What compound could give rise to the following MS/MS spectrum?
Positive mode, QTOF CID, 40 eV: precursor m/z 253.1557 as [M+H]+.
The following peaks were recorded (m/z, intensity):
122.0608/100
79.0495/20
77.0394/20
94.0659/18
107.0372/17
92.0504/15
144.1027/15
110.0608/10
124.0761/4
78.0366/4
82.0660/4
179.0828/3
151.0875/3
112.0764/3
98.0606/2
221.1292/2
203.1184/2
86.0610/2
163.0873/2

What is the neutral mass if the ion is [M+H]+? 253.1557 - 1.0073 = 252.1484 Da.
Even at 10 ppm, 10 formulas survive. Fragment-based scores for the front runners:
C10H21FN2O4 -0.4 ppm, 7%
C13H20N2O3 +4.1 ppm, 89%
C11H17FN6 -5.7 ppm, 24%
C7H21N6O2P +8.2 ppm, 23%
C10H24N2O3S -9.3 ppm, 7%
Second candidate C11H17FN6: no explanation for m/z 122.0608. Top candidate C13H20N2O3: C7H8NO+.
C13H20N2O3 (+4.1 ppm, RDBE 5) gives the best fit to the product ions.
Interpretation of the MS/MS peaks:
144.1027 C7H14NO2+, loss of C6H7NO
124.0761 C7H10NO+, loss of C6H11NO2
122.0608 C7H8NO+, loss of C6H13NO2
110.0608 C6H8NO+, loss of C7H13NO2
107.0372 C6H5NO+, loss of C7H16NO2
94.0659 C6H8N+, loss of C7H13NO3
92.0504 C6H6N+, loss of C7H15NO3
82.0660 C5H8N+, loss of C8H13NO3
77.0394 C6H5+, loss of C7H16N2O3
Structural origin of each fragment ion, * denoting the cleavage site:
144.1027 *CN1CC(OC)CC1CO
124.0761 *Cc1cccc(OC)n1
122.0608 *Cc1cccc(OC)n1
110.0608 *c1cccc(OC)n1
The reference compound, COc1cccc(CN2CC(OC)CC2CO)n1, has the formula C13H20N2O3.
